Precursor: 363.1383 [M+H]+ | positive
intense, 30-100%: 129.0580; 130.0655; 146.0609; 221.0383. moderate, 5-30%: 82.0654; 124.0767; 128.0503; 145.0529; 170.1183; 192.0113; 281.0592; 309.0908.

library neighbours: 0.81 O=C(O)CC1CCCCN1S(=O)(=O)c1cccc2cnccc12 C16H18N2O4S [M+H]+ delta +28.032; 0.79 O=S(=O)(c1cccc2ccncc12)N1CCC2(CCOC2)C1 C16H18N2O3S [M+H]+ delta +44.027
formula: C18H22N2O4S
precursor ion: C18H23N2O4S+
rdbe: 9
smiles: CCOC(=O)CCN(CC1CC1)S(=O)(=O)c1cccc2cnccc12
instrument: Bruker timsTOF Pro 2
collision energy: 40 eV
ccs: 184.4
